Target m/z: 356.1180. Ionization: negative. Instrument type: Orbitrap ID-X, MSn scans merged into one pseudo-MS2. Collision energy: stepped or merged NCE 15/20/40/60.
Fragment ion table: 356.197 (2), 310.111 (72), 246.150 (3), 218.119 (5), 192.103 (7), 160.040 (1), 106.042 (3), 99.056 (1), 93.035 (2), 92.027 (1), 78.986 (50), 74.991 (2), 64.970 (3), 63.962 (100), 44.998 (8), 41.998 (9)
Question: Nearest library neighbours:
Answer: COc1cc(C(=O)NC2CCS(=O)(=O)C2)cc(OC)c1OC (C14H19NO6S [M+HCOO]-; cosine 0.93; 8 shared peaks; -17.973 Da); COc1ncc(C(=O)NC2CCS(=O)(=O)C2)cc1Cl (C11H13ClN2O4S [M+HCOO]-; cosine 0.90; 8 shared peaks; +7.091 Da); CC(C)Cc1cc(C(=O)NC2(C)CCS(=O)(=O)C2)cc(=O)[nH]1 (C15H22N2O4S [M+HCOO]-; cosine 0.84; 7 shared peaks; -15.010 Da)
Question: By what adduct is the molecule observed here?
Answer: [M+HCOO]-
Question: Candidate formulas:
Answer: C8H18F5N5S (-1.6 ppm), C15H21NO4S (+2.1 ppm), C16H17N5S (-2.2 ppm), C10H19ClF5N3 (+3.3 ppm); 17 CHNOPSFCl formulas within 5 ppm
Question: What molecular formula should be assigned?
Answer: C15H21NO4S
Question: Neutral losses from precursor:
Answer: CH2O2 (formic acid from the adduct) to 310.111
Question: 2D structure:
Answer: CCCCOc1ccc(C(=O)NC2CCS(=O)(=O)C2)cc1
